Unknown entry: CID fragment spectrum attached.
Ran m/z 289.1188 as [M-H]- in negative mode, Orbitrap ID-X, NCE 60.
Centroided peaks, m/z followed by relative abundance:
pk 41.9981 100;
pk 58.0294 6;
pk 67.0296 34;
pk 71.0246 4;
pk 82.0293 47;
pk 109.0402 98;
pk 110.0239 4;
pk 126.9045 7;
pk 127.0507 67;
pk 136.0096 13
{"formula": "C15H18N2O4", "groups": "amide; imide; methoxy; benzene ring", "smiles": "COc1cccc(CCC(=O)NC2CCC(=O)NC2=O)c1"}
